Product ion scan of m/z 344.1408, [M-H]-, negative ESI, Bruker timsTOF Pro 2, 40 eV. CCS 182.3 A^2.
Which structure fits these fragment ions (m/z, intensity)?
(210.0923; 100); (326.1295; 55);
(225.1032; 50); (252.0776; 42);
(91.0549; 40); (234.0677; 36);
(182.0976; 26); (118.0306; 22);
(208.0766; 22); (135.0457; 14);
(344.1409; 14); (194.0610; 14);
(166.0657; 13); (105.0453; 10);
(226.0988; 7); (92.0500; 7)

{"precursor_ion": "C21H18N3O2-", "formula": "C21H19N3O2", "rdbe": "14", "smiles": "Cc1ccccc1C(=O)Nc1ccccc1C(=O)NCc1cccnc1"}
